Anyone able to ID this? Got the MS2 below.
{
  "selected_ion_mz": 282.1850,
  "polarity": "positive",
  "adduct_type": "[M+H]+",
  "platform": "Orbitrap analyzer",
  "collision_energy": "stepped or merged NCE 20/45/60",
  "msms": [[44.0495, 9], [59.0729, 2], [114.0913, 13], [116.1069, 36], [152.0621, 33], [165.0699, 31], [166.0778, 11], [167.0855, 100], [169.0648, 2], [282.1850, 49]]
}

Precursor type [M+H]+; M(neutral) = 282.1850 - 1.0073 = 281.1777 Da.
Candidate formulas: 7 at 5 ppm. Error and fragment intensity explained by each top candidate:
C9H21F2N7O +0.6 ppm, 67%
C19H23NO -0.9 ppm, 100%
C11H27N3O3S +1.5 ppm, 25%
C12H20FN7 +4.6 ppm, 79%
C16H24FNO2 -4.9 ppm, 25%
Only C19H23NO explains m/z 116.1069, assigning it to C6H14NO+; C12H20FN7 does not.
C19H23NO accounts for the largest share of fragment intensity and is selected (-0.9 ppm, RDBE 9).
Here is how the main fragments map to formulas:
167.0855 C13H11+, loss of C6H13NO
166.0778 C13H10+, loss of C6H14NO
165.0699 C13H9+, loss of C6H15NO
116.1069 C6H14NO+, loss of C13H10
114.0913 C6H12NO+, loss of C13H12
44.0495 C2H6N+, loss of C17H18O
Here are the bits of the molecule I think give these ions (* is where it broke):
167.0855 *C(c1ccccc1)c1ccccc1
166.0778 *C(c1ccccc1)c1ccccc1
165.0699 *C(c1ccccc1)c1ccccc1
116.1069 *OC1CCN(C)CC1
Verdict: diphenylpyraline, formula C19H23NO, SMILES c1cccc(C(OC2CCN(C)CC2)c2ccccc2)c1.
To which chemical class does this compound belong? Benzene and substituted derivatives / Diphenylmethanes
